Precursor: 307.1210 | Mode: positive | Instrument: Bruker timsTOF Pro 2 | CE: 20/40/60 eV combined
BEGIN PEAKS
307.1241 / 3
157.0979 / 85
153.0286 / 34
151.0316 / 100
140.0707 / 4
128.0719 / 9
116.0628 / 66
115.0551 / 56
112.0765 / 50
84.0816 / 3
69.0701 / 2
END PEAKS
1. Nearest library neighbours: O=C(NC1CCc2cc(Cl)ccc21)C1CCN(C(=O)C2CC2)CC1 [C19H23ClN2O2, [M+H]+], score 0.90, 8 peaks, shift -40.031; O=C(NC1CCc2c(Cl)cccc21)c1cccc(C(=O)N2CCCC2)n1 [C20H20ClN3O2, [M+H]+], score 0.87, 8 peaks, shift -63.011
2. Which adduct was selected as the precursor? [M+H]+
3. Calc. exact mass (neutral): 306.1135
4. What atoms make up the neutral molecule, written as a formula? C16H19ClN2O2
5. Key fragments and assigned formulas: 157.0979 C7H13N2O2+; 151.0316 C9H8Cl+; 116.0628 C9H8+; 115.0551 C9H7+; 112.0765 C6H10NO+
6. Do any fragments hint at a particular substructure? 84.0816 = tetrahydropyridinium (piperidine type)
7. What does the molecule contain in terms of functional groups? amide; lactam; benzene ring; aryl chloride
8. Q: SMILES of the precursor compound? C1(NC(=O)C2(C)CCC(=O)NC2)CCc2c(Cl)cccc21
